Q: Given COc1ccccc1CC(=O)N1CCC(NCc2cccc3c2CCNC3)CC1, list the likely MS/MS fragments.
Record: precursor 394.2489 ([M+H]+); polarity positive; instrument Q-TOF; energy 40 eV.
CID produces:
{84.0814, 4} "C5H10N+"
{91.0547, 5} "C7H7+"
{115.0546, 11} "C9H7+"
{117.0701, 100} "C9H9+"
{121.0655, 3} "C8H9O+"
{129.0703, 5} "C10H9+"
{144.0811, 4} "C10H10N+"
{146.0967, 31} "C10H12N+"
